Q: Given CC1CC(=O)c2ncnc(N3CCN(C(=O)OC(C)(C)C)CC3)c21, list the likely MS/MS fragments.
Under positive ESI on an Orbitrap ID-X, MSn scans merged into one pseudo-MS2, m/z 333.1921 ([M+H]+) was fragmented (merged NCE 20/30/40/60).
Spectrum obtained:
135.0915 5
149.0708 3 C8H9N2O+
162.1025 2 C9H12N3+
163.0864 14
190.0973 23 C10H12N3O+
233.1396 100 C12H17N4O+
277.1295 21 C13H17N4O3+
333.1920 2 C17H25N4O3+
